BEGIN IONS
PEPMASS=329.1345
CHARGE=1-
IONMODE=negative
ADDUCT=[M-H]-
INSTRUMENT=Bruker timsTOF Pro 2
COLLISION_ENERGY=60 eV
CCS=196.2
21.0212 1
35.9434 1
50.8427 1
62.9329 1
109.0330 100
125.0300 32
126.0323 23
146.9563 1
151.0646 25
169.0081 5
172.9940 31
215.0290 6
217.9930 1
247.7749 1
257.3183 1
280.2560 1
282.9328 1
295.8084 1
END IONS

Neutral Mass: 330.1413
Fragments: 169.0081 C6H5N2O2S-
Formula: C15H23FN2O3S
Groups: alcohol, aniline nitrogen, sulfonamide, benzene ring, aryl fluoride
Smiles: CNS(=O)(=O)c1ccc(NCC2(C)CCCCC2O)c(F)c1
